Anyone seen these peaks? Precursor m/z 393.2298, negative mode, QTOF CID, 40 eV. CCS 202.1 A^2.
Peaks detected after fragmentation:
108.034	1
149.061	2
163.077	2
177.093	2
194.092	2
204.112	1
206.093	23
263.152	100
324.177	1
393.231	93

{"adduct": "[M-H]-", "fragments": "263.152 C13H19N4O2-, 206.093 C10H12N3O2-", "formula": "C23H30N4O2", "rdbe": "11", "smiles": "O=C(c1c[nH]nc1C1CCCN(C2CCCc3ccccc32)C1)N1CCOCC1"}
